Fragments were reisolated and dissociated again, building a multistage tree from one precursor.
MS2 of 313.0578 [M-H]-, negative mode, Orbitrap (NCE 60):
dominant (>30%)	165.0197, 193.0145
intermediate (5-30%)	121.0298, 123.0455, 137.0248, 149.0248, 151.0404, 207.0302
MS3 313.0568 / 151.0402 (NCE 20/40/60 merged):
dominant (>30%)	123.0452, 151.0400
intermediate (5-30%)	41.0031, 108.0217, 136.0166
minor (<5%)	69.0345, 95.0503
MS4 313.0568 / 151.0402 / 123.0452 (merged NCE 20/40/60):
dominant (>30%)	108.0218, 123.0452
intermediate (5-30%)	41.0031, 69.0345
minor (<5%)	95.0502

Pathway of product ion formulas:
C13H13O9-, minus C5H6O6 gives C8H7O3-, minus CO gives C7H7O2-
Which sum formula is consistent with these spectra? C13H14O9
Assign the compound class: Benzene and substituted derivatives
Candidate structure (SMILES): O=C1OC2C(OC(CO)C(O)C2O)c2c1cc(O)c(O)c2O
Which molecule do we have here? Norbergenin
Has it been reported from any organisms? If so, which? Ardisia japonica, Mallotus philippinensis, Mallotus japonicus, Ardisia paniculata
